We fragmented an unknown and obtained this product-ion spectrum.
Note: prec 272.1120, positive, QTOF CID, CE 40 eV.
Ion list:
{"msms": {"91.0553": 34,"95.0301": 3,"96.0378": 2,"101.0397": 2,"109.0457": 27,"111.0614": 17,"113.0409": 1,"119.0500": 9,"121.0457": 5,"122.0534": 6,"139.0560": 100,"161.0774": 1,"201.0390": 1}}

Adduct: [M+H]+
Neutral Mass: 271.1042
Formula: C13H18FNO2S
Rdbe: 5
Smiles: C=C(C)CNC(C)c1ccc(S(C)(=O)=O)c(F)c1
